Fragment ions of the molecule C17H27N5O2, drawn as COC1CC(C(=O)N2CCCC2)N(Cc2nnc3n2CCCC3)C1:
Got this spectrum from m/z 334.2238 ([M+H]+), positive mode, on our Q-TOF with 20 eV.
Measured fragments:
+ (0-5%): 84.081 | ++ (5-30%): 263.151,334.224,203.130,211.145 | +++ (30-100%): 235.156
Ion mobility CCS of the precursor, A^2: 181.4
